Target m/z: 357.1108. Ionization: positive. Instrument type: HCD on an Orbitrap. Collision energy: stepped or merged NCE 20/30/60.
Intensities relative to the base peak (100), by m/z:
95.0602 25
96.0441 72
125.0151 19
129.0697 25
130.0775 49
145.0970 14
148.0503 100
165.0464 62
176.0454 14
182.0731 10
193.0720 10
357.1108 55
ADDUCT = [M+H]+
NEUTRAL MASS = 356.1040
PRECURSOR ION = C18H18ClN4O2+
FRAGMENTS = 165.0464 C10H10Cl+; 148.0503 C7H6N3O+; 96.0441 C5H6NO+
DIAGNOSTIC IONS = 125.0151 = chlorobenzyl
FORMULA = C18H17ClN4O2
RDBE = 12
GROUPS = amide; benzene ring; pyridine; pyrrolidine; aryl chloride
SMILES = O=C(Cn1nc2ccccn2c1=O)N1CCCC1c1ccccc1Cl
